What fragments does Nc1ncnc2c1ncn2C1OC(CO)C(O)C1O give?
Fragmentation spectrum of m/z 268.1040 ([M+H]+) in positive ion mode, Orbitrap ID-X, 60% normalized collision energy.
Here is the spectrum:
intense: [136.062 [C5H6N5+]]
moderate: [119.036 [C5H3N4+]]
faint: [137.046 / 94.040]
